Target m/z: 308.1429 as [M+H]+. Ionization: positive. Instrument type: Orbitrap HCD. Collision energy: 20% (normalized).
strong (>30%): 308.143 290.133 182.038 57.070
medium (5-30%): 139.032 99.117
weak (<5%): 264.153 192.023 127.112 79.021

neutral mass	307.1354
precursor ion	C15H22N3O2S+
fragments	290.133 C15H20N3OS+, 182.038 C7H8N3OS+, 139.032 C6H7N2S+, 99.117 C7H15+, 57.070 C4H9+
neutral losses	H2O (water) to 290.133
diagnostic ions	57.070 = butyl cation
formula	C15H21N3O2S
rdbe	7
groups	amide, thiazole, pyrimidine
smiles	CCCC(CCC)C(=O)Nc1c(C)nc2sccn2c1=O
